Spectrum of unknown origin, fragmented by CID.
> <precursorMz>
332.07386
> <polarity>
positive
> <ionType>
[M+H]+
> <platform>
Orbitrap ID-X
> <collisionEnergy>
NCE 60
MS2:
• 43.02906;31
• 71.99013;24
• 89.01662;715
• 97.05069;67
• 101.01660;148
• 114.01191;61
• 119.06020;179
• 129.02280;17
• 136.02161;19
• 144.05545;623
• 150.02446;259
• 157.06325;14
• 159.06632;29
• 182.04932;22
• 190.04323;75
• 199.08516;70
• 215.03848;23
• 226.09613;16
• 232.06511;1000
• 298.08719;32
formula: C13H13N7S2
smiles: Cc1nnc(SCc2nc(N)nc(Nc3ccccc3)n2)s1
